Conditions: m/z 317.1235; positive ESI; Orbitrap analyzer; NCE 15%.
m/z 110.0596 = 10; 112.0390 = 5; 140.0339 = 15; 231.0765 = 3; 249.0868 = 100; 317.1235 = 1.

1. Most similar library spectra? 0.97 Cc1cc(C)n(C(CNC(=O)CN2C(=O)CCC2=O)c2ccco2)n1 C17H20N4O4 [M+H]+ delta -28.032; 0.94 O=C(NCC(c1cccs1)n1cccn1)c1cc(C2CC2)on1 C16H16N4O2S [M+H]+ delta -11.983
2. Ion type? [M+H]+
3. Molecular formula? C15H16N4O4
4. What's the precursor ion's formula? C15H17N4O4+
5. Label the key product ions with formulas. 249.0868 C12H13N2O4+; 231.0765 C12H11N2O3+; 140.0339 C6H6NO3+; 112.0390 C5H6NO2+; 110.0596 C6H8NO+
6. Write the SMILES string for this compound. O=C(CN1C(=O)CCC1=O)NCC(c1ccco1)n1cccn1
